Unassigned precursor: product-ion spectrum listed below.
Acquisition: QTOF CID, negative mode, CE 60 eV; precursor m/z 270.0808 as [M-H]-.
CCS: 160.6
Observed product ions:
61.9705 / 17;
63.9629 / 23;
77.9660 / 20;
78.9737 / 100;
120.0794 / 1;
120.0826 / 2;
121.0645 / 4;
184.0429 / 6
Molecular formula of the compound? C12H17NO4S. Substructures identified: carboxylic acid; sulfonamide; benzene ring. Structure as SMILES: c1(S(=O)(=O)NCCCC(=O)O)cc(C)ccc1C. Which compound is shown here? 4-(2,5-dimethylbenzenesulfonamido)butanoic acid.
